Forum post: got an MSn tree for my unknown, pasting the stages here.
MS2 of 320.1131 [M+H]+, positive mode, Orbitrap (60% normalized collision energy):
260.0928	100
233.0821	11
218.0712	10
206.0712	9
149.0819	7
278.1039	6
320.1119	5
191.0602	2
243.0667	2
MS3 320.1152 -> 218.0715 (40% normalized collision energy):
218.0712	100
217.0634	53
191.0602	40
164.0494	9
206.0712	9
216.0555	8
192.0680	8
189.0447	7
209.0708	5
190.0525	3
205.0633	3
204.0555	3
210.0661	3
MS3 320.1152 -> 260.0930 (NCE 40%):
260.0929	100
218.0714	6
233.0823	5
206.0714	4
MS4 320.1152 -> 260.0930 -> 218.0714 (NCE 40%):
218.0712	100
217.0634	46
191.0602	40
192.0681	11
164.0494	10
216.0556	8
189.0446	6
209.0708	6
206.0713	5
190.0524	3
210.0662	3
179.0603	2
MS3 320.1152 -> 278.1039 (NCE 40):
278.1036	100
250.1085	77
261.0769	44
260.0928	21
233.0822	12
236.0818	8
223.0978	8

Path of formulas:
C17H14N5O2+ -(C2H4O2)-> C15H10N5+ -(CH2N2)-> C14H8N3+
C17H14N5O2+ -(C2H2O)-> C15H12N5O+
1. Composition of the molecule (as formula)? C17H13N5O2
2. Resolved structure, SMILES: COC(=O)c1cc2c([nH]c3ccccc32)c(-c2ccnc(N)n2)n1
